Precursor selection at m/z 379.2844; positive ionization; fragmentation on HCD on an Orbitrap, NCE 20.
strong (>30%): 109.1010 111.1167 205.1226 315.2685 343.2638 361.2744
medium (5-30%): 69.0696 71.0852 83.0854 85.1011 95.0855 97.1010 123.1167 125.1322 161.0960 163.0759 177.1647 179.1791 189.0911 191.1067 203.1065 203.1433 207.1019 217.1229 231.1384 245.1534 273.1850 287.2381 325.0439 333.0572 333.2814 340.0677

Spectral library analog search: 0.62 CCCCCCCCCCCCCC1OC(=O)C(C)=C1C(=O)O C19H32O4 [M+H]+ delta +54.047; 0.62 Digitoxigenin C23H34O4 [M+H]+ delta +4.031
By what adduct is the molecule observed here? [M+H-H2O]+
Mass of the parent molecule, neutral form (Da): 396.2876
Formulas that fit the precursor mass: C23H40O5 (+0.3 ppm), C24H44S2 (-1.9 ppm), C24H41FOS (+3.7 ppm), C16H37FN6O4 (+4.2 ppm); 14 CHNOPSFCl formulas within 5 ppm
Empirical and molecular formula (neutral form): C23H40O5
Key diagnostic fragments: 69.0696 = prenyl cation
Propose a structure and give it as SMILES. CCC(C)CC(C)CC(CO)CC(C)C=C(C)C=C(CC(C)C(=O)O)C(=O)O
Proposed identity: Radiclonic acid
